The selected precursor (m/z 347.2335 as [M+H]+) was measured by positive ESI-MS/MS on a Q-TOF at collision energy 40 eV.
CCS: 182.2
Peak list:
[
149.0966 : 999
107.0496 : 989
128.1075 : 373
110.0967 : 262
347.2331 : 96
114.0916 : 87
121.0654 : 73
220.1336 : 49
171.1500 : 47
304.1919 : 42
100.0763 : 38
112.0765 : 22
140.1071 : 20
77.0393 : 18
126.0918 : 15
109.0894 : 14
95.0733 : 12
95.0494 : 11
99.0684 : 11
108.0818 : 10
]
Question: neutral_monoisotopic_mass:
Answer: 346.2256
Question: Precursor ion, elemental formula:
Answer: C20H31N2O3+
Question: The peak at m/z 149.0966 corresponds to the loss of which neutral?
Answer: C10H18N2O2
Question: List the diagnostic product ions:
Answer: 107.0496 = hydroxybenzyl; 100.0763 = methylene-morpholinium
Question: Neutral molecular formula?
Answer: C20H30N2O3
Question: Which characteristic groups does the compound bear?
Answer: amide; phenol; tertiary amine; benzene ring; piperidine; morpholine
Question: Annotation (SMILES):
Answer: CN1CCC2(CC1)CN(C(=O)C(C)(C)Cc1ccc(O)cc1)CCO2
